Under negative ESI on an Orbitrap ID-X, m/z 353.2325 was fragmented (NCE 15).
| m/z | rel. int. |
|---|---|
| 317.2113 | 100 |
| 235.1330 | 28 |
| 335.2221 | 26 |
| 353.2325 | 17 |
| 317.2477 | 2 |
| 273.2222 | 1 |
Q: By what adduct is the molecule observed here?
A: [M-H]-
Q: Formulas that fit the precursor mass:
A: C21H35FOS (+1.4 ppm), C20H34O5 (-2.4 ppm), C16H30F4N4 (-2.5 ppm), C13H34N6O3S (-4.3 ppm); 12 CHNOPSFCl formulas within 5 ppm
Q: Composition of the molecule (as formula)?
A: C20H34O5
Q: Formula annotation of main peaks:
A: 335.2221 C20H31O4-; 317.2113 C20H29O3-; 235.1330 C14H19O3-
Q: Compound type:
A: Lipids and lipid-like molecules > Fatty Acyls
Q: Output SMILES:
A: CCCCCC(O)C=CC1C(O)CC(=O)C1CCCCCCC(=O)O
Q: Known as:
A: alprostadil
Q: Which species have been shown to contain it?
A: Larix sibirica, Homo sapiens
